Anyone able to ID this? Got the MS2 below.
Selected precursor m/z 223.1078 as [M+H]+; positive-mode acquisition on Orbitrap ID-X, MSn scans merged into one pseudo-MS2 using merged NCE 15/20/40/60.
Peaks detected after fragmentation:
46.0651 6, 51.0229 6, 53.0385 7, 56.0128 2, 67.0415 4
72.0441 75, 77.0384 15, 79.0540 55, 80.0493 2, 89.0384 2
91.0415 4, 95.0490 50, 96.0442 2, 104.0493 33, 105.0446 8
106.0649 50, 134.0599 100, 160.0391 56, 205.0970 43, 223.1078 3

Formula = C11H14N2O3
Smiles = Cc1ccc(NC(=O)N(C)C)c(C(=O)O)c1
